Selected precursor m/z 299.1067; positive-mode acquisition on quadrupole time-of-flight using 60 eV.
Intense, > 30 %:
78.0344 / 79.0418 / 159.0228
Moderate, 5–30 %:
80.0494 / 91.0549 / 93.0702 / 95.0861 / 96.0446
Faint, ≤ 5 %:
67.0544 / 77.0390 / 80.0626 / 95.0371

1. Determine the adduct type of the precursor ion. [M+H]+
2. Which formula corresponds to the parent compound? C13H18N2O4S
3. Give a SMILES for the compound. O=C(O)C1CCC(CNS(=O)(=O)c2cccnc2)CC1
